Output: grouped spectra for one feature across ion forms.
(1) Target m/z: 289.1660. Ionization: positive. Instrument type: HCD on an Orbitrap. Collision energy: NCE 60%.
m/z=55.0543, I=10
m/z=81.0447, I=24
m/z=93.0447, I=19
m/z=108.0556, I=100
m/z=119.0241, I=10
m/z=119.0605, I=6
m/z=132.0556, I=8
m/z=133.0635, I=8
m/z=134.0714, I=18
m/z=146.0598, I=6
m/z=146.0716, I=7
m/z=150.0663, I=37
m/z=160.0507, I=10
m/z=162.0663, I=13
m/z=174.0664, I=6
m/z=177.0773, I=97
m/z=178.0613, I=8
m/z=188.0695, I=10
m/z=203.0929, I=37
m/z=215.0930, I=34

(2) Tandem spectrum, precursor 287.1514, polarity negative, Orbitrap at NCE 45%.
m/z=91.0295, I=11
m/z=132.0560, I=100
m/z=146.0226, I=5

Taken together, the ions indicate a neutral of 288.1587 from 289.1660 as [M+H]+, 288.1587 from 287.1514 as [M-H]-.
1. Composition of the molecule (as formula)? C15H20N4O2
2. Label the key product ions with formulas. from the [M+H]+ precursor, 215.0930 C11H11N4O+, 203.0929 C10H11N4O+, 177.0773 C8H9N4O+, 162.0663 C8H8N3O+, 134.0714 C7H8N3+
3. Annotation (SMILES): n1nc(C)n2cc(C(=O)NC3CCOC(C)(C)C3)ccc12
